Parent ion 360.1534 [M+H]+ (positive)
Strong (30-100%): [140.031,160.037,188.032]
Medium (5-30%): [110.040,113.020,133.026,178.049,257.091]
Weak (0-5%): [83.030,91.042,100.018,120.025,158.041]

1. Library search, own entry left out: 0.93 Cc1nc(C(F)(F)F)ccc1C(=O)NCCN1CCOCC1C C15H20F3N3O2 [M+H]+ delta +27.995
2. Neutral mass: 359.1457
3. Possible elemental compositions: C16H20F3N3O3 (+1.2 ppm), C13H27ClFN3O3S (+4.3 ppm), C16H23F2N3O2S (-5.0 ppm), C15H28Cl2FNO3 (+8.6 ppm), C12H25NO11 (+9.4 ppm); 71 CHNOPSFCl formulas within 10 ppm
4. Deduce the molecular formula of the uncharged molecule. C16H20F3N3O3
5. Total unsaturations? 7
6. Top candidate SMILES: Cc1nc(C(F)(F)F)ccc1C(=O)N1CCN(C(C)CC(=O)O)CC1
7. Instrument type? Bruker timsTOF Pro 2
8. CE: 60 eV
9. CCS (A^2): 188.7
